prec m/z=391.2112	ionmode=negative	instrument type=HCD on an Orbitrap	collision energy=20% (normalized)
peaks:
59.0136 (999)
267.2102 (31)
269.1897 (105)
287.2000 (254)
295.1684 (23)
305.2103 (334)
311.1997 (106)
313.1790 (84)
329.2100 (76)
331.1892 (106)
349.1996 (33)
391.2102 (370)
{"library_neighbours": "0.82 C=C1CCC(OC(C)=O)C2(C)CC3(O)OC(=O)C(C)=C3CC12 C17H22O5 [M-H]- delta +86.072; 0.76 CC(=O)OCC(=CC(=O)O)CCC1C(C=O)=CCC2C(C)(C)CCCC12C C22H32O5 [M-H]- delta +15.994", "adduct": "[M-H]-", "candidate_formulas": "C26H32OS (+2.8 ppm), C18H28N6O4 (+3.2 ppm), C22H32O6 (-3.6 ppm), C16H30F2N6OS (+3.8 ppm); 25 CHNOPSFCl formulas within 5 ppm", "formula": "C22H32O6", "fragments": "331.1892 C20H27O4-; 329.2100 C21H29O3-; 313.1790 C20H25O3-; 311.1997 C21H27O2-; 305.2103 C19H29O3-; 287.2000 C19H27O2-; 269.1897 C19H25O-; 59.0136 C2H3O2-", "neutral_losses": "C2H4O2 (acetic acid) to 331.1892", "class": "Lipids and lipid-like molecules > Prenol lipids > Diterpenoids", "smiles": "CC(=O)OCC(=CC(=O)O)CCC1C(C=O)=CC(O)C2C(C)(C)CCCC12C", "reported_from": "Acritopappus confertus"}
